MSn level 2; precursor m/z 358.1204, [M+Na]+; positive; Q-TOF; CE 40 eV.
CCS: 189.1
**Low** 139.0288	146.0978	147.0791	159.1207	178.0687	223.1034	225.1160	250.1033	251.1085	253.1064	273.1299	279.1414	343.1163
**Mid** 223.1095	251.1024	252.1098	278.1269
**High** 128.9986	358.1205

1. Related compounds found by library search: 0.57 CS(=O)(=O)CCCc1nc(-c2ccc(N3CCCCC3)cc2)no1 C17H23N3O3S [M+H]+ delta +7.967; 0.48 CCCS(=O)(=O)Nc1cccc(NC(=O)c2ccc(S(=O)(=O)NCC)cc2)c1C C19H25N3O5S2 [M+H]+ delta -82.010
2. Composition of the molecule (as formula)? C16H21N3O3S
3. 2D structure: CC(C)c1ccc(C(=O)Nc2ccn(CCS(C)(=O)=O)n2)cc1
